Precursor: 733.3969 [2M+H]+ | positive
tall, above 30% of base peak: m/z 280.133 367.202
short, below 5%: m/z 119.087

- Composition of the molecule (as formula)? C22H26N2O3
- Major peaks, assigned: 367.202 C22H27N2O3+; 280.133 C18H18NO2+; 119.087 C9H11+
- Groups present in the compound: amide, benzene ring, morpholine
- Inferred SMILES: Cc1c(NC(=O)C(C)(C)c2ccccc2)cccc1C(=O)N1CCOCC1
- Instrument: Bruker timsTOF Pro 2
- Collision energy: 60 eV
- CCS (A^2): 273.2
